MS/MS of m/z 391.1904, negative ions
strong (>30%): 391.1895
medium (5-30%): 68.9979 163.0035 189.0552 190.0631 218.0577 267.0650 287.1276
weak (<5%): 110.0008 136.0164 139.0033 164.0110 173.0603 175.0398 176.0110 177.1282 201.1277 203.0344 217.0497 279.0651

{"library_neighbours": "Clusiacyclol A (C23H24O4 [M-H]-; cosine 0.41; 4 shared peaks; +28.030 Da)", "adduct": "[M-H]-", "formula": "C25H28O4", "precursor_ion": "C25H27O4-", "fragments": "287.1276 C17H19O4-, 267.0650 C16H11O4-, 218.0577 C12H10O4-, 203.0344 C11H7O4-, 190.0631 C11H10O3-, 189.0552 C11H9O3-, 163.0035 C8H3O4-, 68.9979 C3HO2-", "class": "Phenylpropanoids and polyketides > Flavonoids > Flavans", "np_class": "Shikimates and Phenylpropanoids; Flavonoids", "name": "8-[(2E)-3,7-dimethylocta-2,6-dienyl]-5,7-dihydroxy-2-phenyl-2,3-dihydrochromen-4-one", "smiles": "CC(C)=CCCC(C)=CCc1c(O)cc(O)c2c1OC(c1ccccc1)CC2=O", "reported_from": "Helichrysum hyphocephalum, Boesenbergia rotunda", "instrument": "Orbitrap ID-X", "collision_energy": "merged NCE 20/45/60"}
